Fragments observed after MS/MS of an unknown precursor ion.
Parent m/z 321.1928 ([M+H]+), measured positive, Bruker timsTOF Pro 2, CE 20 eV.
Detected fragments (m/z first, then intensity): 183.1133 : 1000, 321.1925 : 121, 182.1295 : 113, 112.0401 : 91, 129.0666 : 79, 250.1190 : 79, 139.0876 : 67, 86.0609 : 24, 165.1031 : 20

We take [M+H]+, so the intact neutral weighs 321.1928 - 1.0073 = 320.1855 Da.
We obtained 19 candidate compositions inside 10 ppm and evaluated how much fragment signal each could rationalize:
C13H25FN4O4 -1.4 ppm, 93%
C16H24N4O3 +2.1 ppm, 100%
C10H25N8O2P +5.4 ppm, 100%
C9H21FN10O2 +7.0 ppm, 100%
C13H28N4O3S -8.4 ppm, 93%
Fragment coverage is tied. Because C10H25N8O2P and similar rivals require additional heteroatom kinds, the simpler C16H24N4O3 is chosen (+2.1 ppm; RDBE 7).
Major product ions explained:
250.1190 C12H16N3O3+, loss of C4H9N
183.1133 C9H15N2O2+, loss of C7H10N2O
182.1295 C9H16N3O+, loss of C7H9NO2
139.0876 C7H11N2O+, loss of C9H14N2O2
129.0666 C5H9N2O2+, loss of C11H16N2O
112.0401 C5H6NO2+, loss of C11H19N3O
Observed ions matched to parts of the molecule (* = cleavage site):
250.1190 *C(=O)CC(=O)N1CCOCC1c1c(C)n[nH]c1C
183.1133 *CCN(*)C(=O)CC(=O)NCC1CC1
182.1295 *N1CCOCC1c1c(C)n[nH]c1C
139.0876 *OCC(*)c1c(C)n[nH]c1C
The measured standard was N-(cyclopropylmethyl)-3-[3-(3,5-dimethyl-1H-pyrazol-4-yl)morpholin-4-yl]-3-oxopropanamide (C16H24N4O3), SMILES Cc1n[nH]c(C)c1C1COCCN1C(=O)CC(=O)NCC1CC1.
